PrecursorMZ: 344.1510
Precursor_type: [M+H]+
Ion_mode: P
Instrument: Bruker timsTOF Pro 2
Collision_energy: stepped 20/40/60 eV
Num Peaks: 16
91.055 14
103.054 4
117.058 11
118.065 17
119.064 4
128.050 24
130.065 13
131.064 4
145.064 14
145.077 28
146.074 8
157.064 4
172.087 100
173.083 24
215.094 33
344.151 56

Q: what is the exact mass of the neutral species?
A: 343.1433
Q: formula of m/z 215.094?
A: C11H11N4O+
Q: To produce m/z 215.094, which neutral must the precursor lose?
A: C9H7N
Q: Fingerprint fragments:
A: 91.055 = benzyl/tropylium
Q: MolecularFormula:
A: C20H17N5O
Q: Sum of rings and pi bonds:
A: 15
Q: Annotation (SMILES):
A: CC(NC(=O)c1ccc2ccccc2n1)c1ccc(-n2cncn2)cc1
Q: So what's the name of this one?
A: N-{1-[4-(1H-1,2,4-triazol-1-yl)phenyl]ethyl}quinoline-2-carboxamide
